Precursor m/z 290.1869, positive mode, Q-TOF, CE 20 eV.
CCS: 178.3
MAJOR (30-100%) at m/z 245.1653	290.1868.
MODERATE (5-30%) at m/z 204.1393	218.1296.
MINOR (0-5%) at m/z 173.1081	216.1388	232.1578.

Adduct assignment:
[M+H]+
Formula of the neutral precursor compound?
C16H23N3O2
Annotated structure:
CC1(CNc2ccc3c(c2)CN(CC(N)=O)CC3)COC1
Identified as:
2-(7-{[(3-methyloxetan-3-yl)methyl]amino}-1,2,3,4-tetrahydroisoquinolin-2-yl)acetamide
